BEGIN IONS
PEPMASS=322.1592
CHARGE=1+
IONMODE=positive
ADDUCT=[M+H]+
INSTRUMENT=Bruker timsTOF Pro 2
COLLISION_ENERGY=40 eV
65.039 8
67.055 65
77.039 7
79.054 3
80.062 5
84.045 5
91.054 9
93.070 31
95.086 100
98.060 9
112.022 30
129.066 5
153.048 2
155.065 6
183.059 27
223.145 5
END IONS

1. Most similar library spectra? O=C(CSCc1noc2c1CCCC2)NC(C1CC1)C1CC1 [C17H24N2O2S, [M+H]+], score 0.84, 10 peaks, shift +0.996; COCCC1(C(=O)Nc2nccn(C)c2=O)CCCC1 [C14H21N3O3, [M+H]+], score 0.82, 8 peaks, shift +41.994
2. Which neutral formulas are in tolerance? C24H19N (+0.5 ppm), C16H23N3O2S (+2.6 ppm), C14H28NO3PS (-2.6 ppm), C8H19F4N7O2 (-5.3 ppm), C13H24F5NS (-9.5 ppm); 33 CHNOPSFCl formulas within 10 ppm
3. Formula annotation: C16H23N3O2S
4. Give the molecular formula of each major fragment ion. 183.059 C8H11N2OS+, 112.022 C5H6NS+, 98.060 C5H8NO+, 95.086 C7H11+, 93.070 C7H9+, 91.054 C7H7+, 67.055 C5H7+, 65.039 C5H5+
5. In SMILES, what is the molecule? O=C(CN1CCOC(c2nccs2)C1)NC(C1CC1)C1CC1
